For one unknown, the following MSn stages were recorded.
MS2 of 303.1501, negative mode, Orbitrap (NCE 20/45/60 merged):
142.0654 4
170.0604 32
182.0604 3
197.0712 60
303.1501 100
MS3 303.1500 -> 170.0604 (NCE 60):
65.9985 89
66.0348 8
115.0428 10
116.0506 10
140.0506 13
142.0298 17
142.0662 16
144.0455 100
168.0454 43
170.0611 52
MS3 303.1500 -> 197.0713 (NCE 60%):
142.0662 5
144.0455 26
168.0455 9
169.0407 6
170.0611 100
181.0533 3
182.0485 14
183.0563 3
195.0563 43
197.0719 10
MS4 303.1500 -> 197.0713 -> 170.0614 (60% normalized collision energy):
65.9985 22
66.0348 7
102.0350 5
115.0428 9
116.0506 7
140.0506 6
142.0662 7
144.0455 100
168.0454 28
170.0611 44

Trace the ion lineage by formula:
C20H19N2O- -(C9H11N)-> C11H8NO-
C20H19N2O- -(C8H10)-> C12H9N2O- -(CHN)-> C11H8NO-
Adduct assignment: [M-H]-
Top-ranked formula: C20H20N2O
Structure, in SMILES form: Cc1ccc(CN2CCc3[nH]c4ccccc4c(=O)c3C2)cc1
